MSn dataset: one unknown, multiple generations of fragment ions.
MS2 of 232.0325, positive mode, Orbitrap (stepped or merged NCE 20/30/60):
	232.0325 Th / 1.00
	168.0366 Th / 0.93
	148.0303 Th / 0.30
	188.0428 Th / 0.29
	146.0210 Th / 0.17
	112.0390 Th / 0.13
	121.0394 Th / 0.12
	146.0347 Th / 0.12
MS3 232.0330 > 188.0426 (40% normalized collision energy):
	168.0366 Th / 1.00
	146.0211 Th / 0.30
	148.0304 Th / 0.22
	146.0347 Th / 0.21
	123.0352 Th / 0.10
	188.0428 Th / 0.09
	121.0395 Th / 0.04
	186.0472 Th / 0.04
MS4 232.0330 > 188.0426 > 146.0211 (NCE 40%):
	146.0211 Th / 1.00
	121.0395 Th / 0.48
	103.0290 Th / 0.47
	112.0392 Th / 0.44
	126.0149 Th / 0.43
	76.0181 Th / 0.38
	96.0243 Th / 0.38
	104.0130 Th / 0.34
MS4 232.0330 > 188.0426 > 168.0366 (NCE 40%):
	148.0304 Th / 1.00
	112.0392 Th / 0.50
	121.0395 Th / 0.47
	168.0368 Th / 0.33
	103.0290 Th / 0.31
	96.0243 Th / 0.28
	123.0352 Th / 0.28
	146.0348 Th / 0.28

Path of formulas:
C8H5F3N3O2+ -(CO2)-> C7H5F3N3+ -(CH2N2)-> C6H3F3N+
C8H5F3N3O2+ -(CO2)-> C7H5F3N3+ -(FH)-> C7H4F2N3+
1. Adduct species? [M+H]+
2. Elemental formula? C8H4F3N3O2
3. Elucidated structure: O=C(O)c1nnc2c(C(F)(F)F)cccn12
